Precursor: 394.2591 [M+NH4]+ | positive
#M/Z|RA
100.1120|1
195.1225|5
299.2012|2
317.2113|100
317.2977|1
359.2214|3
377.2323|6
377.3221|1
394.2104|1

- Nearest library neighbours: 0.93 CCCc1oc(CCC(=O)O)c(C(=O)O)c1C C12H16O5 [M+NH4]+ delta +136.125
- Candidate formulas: C22H32O5 (+0.8 ppm), C19H33FO6 (-2.2 ppm), C15H29FN6O4 (+4.9 ppm); 20 CHNOPSFCl formulas within 5 ppm
- Molecular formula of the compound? C22H32O5
- Annotated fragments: 377.2323 C22H33O5+; 317.2113 C20H29O3+
- Biosynthetic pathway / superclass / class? Terpenoids; Diterpenoids; Labdane diterpenoids
- Candidate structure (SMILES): O(CC(=CC(=O)O)CCC1C(C=O)=CCC2C(C)(C)CCCC12C)C(C)=O
- It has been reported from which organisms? Acritopappus confertus
- Which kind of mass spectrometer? Orbitrap ID-X
- Energy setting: NCE 15
